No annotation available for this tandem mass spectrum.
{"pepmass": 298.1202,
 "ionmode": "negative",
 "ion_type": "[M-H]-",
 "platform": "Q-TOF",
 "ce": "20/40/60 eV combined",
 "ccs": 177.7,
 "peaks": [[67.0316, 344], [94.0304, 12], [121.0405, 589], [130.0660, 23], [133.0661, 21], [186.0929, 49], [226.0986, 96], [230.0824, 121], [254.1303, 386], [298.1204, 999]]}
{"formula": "C16H17N3O3", "smiles": "O=C(O)c1cccc2c1CCN(C(=O)CCn1cccn1)C2"}
